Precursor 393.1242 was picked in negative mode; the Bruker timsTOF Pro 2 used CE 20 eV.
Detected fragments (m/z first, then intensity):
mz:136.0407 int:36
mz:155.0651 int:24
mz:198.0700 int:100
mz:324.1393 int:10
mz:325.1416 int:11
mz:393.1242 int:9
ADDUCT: [M+HCOO]-
FORMULA: C16H20N4O3S
GROUPS: nitro, urea, benzene ring, thiazole
NAME: 3-[1-(2-ethyl-1,3-thiazol-4-yl)ethyl]-1-[2-(4-nitrophenyl)ethyl]urea
SMILES: CCc1nc(C(C)NC(=O)NCCc2ccc([N+](=O)[O-])cc2)cs1
